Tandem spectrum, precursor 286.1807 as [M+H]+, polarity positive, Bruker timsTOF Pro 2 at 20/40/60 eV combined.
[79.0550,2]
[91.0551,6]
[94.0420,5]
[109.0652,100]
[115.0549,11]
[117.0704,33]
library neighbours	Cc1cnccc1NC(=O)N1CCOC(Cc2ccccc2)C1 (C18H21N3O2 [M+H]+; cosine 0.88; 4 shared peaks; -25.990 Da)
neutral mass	285.1729
formula	C18H23NO2
precursor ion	C18H24NO2+
fragments	117.0704 C9H9+; 115.0549 C9H7+; 109.0652 C7H9O+
groups	alcohol, tertiary amine, benzene ring, furan
smiles	CCc1ccc(CN(CCO)C2CCc3ccccc32)o1
